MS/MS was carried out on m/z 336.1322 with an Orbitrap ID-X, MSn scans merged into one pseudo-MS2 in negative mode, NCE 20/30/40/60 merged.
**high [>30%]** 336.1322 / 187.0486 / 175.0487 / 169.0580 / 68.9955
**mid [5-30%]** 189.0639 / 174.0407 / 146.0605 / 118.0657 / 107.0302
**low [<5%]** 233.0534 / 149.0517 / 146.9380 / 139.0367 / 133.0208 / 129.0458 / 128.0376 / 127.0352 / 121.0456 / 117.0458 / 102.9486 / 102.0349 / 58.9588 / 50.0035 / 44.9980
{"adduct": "[M-H]-", "neutral_mass": "337.1402", "candidate_formulas": "C7H16F5N9O (-1.0 ppm), C17H18F3N3O (-2.1 ppm), C11H23ClF3N3O3 (+4.4 ppm); 23 CHNOPSFCl formulas within 5 ppm", "formula": "C17H18F3N3O", "fragments": "189.0639 C8H8F3N2-, 187.0486 C8H6F3N2-, 175.0487 C7H6F3N2-, 174.0407 C7H5F3N2-, 169.0580 C8H7F2N2-, 146.0605 C9H8NO-, 118.0657 C8H8N-, 68.9955 CF3-", "smiles": "c1ccc(C(C)NC(=O)Cn2nc(C(F)(F)F)cc2C2CC2)cc1"}
